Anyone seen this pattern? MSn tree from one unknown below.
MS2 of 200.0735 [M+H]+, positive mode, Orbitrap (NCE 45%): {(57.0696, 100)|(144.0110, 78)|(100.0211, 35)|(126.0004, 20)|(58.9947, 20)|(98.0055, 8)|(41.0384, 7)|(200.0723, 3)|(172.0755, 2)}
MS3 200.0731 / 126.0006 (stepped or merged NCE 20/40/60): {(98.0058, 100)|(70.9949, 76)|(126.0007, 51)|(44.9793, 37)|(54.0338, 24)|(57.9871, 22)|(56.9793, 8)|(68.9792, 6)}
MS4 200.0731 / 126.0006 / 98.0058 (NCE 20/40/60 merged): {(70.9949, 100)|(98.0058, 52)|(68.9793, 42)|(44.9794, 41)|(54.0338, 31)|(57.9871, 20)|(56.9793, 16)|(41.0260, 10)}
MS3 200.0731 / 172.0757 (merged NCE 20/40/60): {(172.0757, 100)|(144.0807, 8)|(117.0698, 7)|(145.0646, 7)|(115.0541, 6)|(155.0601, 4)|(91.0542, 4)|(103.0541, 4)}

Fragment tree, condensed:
C9H14NO2S+, minus C4H10O gives C5H4NOS+, minus CO gives C4H4NS+
Candidate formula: C9H13NO2S. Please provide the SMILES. CC(C)(C)Cc1ncc(C(=O)O)s1.
